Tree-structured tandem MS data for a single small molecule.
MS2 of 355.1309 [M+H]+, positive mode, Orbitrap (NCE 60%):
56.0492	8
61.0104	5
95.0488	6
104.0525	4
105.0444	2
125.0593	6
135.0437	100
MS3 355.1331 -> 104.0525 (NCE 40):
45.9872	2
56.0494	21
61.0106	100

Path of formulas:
C16H23N2O5S+ -(C12H13NO5)-> C4H10NS+
Molecular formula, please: C16H22N2O5S
Give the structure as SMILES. COC(=O)C(CCSC)NC(=O)CNC(=O)c1ccc(OC)cc1
